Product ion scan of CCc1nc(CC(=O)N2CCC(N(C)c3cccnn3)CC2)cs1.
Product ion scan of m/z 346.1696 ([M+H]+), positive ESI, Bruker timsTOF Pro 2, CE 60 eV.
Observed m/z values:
         m/z    intensità assegnazione
======================================
      70.995           43
      81.045            5      C4H5N2+
      82.065            5       C5H8N+
      84.081           19      C5H10N+
     110.072           47      C5H8N3+
     122.071            2      C6H8N3+
     126.038          100      C6H8NS+
     154.032           30     C7H8NOS+
